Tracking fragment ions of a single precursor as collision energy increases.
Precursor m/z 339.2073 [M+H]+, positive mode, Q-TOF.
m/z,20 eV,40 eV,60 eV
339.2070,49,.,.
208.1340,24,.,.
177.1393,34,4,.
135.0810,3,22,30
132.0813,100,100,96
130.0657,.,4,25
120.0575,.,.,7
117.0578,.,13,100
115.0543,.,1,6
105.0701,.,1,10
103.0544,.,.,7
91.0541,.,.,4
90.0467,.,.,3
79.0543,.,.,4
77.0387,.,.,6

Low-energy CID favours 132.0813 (C9H10N+), whereas high-energy CID favours 117.0578 (C8H7N+).
fragments: 208.1340 C12H18NO2+, 177.1393 C11H17N2+, 135.0810 C9H11O+, 132.0813 C9H10N+, 130.0657 C9H8N+, 117.0578 C8H7N+, 105.0701 C8H9+
formula: C21H26N2O2
smiles: CCN(C(=O)Cc1ccc(C)c(OC)c1)C1CCCc2cccnc21
